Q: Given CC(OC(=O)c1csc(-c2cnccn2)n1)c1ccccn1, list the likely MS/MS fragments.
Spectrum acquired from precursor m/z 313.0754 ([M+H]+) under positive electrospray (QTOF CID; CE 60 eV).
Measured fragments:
STRONG, > 30 %: [78.0354 [C5H4N+] / 106.0661 [C7H8N+]]
MEDIUM, 5–30 %: [162.0129 [C7H4N3S+]]
WEAK, ≤ 5 %: [77.0399 [C6H5+] / 79.0556 / 123.0022 / 135.0019 / 190.0112]
